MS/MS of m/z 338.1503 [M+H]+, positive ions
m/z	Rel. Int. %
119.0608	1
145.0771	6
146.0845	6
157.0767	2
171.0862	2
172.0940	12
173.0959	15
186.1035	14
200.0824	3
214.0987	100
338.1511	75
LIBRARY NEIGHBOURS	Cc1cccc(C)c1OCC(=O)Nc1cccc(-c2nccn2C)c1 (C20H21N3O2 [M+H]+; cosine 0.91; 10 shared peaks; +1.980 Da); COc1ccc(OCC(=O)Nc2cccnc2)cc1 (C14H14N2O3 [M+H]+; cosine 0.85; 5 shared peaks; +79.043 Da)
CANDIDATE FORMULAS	C11H21ClFN7O2 (+0.3 ppm), C19H19N3O3 (+1.1 ppm), C15H23F3NO2P (+3.5 ppm); 50 CHNOPSFCl formulas within 10 ppm
FORMULA	C19H19N3O3
SMILES	c1(NC(=O)COc2ccc(OC)cc2)cccc(-c2nccn2C)c1
INSTRUMENT	Bruker timsTOF Pro 2
COLLISION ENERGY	20/40/60 eV combined
CCS	190.7
